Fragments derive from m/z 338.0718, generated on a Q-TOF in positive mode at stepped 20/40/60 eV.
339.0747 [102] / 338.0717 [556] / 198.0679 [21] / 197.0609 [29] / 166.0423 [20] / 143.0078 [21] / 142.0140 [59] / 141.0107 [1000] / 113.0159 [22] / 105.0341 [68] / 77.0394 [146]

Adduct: [M+H]+
Neutral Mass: 337.0636
Formula: C17H17Cl2NO2
Fragments: 141.0107 C7H6ClO+; 105.0341 C7H5O+; 77.0394 C6H5+
Groups: phenol, tertiary amine, benzene ring, morpholine, aryl chloride
Name: 2-chloro-3-{[(2R)-2-(4-chlorophenyl)morpholin-4-yl]methyl}phenol
Smiles: Oc1cccc(CN2CCOC(c3ccc(Cl)cc3)C2)c1Cl
